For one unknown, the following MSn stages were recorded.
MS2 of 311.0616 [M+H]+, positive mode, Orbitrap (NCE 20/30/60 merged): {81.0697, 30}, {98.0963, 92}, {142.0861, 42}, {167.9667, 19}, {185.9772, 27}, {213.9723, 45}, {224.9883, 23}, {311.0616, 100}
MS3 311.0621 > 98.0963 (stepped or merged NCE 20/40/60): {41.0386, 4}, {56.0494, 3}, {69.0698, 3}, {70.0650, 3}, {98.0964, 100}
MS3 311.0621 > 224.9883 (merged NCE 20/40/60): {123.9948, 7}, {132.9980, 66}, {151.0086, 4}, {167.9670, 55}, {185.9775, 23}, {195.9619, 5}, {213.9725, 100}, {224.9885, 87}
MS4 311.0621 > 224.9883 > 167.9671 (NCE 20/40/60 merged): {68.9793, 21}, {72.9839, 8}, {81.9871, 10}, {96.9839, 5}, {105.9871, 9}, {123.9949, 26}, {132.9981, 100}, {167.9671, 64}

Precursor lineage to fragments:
C14H16ClN2O2S+ -(C8H4ClNO2S)-> C6H12N+
C14H16ClN2O2S+ -(C5H10O)-> C9H6ClN2OS+ -(C2H3NO)-> C7H3ClNS+
- Molecular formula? C14H15ClN2O2S
- Structure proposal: N1(C(=O)c2nc3cc(Cl)ccc3s2)CCC(CO)CC1
